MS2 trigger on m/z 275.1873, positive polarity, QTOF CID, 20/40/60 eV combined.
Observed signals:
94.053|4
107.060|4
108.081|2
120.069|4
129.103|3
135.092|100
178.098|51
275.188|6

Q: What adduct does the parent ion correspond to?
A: [M+H]+
Q: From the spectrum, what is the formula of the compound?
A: C15H22N4O
Q: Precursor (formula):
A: C15H23N4O+
Q: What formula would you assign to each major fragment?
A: 178.098 C9H12N3O+; 135.092 C8H11N2+; 120.069 C7H8N2+; 107.060 C6H7N2+; 94.053 C5H6N2+
Q: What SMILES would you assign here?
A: C=CCN(CC=C)C(=O)NCc1cn2c(n1)CCCC2
Q: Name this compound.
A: 1-({5H,6H,7H,8H-imidazo[1,2-a]pyridin-2-yl}methyl)-3,3-bis(prop-2-en-1-yl)urea
